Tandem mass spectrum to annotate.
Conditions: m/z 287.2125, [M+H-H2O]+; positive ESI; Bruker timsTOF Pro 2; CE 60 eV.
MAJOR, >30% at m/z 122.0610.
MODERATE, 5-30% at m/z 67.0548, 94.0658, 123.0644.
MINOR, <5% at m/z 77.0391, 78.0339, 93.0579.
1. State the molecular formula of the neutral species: C18H28N2O2
2. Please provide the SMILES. Cc1ccc(C(=O)N2CCCC2C2CCCCC2(C)O)n1C
